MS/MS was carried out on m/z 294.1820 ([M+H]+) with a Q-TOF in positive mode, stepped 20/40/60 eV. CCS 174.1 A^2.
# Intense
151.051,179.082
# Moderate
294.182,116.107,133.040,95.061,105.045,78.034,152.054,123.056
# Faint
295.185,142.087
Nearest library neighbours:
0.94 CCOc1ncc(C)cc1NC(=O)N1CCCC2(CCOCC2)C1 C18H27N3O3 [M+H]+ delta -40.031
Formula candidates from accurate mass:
C8H23N9OS (+0.3 ppm), C15H23N3O3 (+2.7 ppm), C14H28ClNO3 (-3.6 ppm), C13H20FN7 (-5.8 ppm), C15H23F4N (-6.6 ppm); 14 CHNOPSFCl formulas within 10 ppm
Determine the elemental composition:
C15H23N3O3
Annotate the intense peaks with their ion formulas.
179.082 C9H11N2O2+, 151.051 C7H7N2O2+, 133.040 C7H5N2O+, 123.056 C6H7N2O+, 116.107 C6H14NO+, 105.045 C6H5N2+, 95.061 C5H7N2+, 78.034 C5H4N+
Q: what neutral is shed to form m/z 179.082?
C6H13NO
Give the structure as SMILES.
CCOc1ncc(C)cc1NC(=O)N1CCCOC(C)C1
